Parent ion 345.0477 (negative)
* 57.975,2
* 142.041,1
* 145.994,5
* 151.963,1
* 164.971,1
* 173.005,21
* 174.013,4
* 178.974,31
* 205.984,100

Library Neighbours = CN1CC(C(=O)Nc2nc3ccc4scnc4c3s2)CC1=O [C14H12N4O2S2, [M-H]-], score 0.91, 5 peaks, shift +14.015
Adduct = [M-H]-
Formula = C15H14N4O2S2
Fragments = 205.984 C8H4N3S2-
Rdbe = 11
Smiles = C=CC1OCCC1NC(=O)Nc1nc2ccc3scnc3c2s1
Instrument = Orbitrap ID-X
Collision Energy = NCE 60%
